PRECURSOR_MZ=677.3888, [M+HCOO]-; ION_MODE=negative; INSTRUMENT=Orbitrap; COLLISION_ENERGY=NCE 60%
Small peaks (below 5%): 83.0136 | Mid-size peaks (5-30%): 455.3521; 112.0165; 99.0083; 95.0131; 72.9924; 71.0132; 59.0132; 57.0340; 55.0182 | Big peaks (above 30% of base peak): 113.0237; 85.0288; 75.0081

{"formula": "C36H56O9", "name": "Calenduloside E", "smiles": "CC1(C)CCC2(C(=O)O)CCC3(C)C(=CCC4C5(C)CCC(OC6OC(C(=O)O)C(O)C(O)C6O)C(C)(C)C5CCC43C)C2C1", "reported_from": "Hedera taurica, Aralia elata, Hedera helix and 11 more"}
